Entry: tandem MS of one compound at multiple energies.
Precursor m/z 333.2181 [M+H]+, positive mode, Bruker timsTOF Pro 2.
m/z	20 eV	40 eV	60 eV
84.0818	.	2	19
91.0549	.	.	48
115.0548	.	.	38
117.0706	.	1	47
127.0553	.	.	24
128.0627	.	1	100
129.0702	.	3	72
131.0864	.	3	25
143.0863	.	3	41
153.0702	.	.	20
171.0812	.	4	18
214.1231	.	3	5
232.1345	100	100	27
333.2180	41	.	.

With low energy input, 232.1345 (C14H18NO2+) is the prominent product ion; with high energy input, 128.0627 (C10H8+) is.
Fragment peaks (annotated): 232.1345 C14H18NO2+, 171.0812 C12H11O+, 153.0702 C12H9+, 143.0863 C11H11+, 131.0864 C10H11+, 129.0702 C10H9+, 128.0627 C10H8+, 127.0553 C10H7+. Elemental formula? C19H28N2O3. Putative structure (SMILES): c1(C(=O)O)ccccc1C1CCN(C(C)C(=O)N(CC)CC)CC1. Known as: 2-{1-[1-(diethylcarbamoyl)ethyl]piperidin-4-yl}benzoic acid.
